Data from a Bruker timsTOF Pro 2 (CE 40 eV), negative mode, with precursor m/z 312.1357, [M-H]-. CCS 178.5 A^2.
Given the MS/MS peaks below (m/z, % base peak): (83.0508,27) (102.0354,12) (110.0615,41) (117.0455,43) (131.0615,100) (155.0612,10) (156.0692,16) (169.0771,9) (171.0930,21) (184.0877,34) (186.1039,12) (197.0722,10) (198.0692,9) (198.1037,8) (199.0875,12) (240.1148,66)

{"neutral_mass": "313.1426", "precursor_ion": "C17H18N3O3-", "fragments": "240.1148 C14H14N3O-, 184.0877 C11H10N3-, 131.0615 C8H7N2-, 117.0455 C7H5N2-, 110.0615 C6H8NO-", "formula": "C17H19N3O3", "rdbe": "10", "groups": "carboxylic acid; amide; benzene ring; pyrrolidine; imidazole", "name": "2-[2-(1-methyl-1H-1,3-benzodiazol-2-yl)pyrrolidine-1-carbonyl]cyclopropane-1-carboxylic acid", "smiles": "c1ccc2c(c1)nc(C1CCCN1C(=O)C1CC1C(=O)O)n2C"}
